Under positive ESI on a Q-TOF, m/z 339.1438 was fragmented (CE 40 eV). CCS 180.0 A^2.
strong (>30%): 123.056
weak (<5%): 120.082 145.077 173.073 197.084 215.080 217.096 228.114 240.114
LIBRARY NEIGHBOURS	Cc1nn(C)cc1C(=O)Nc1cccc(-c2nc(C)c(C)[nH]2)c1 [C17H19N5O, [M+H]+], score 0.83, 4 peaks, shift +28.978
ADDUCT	[M+H]+
FORMULA	C16H17F3N4O
PRECURSOR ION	C16H18F3N4O+
SMILES	CCc1cc(C(=O)Nc2cccc3c2CN(CC(F)(F)F)C3)[nH]n1
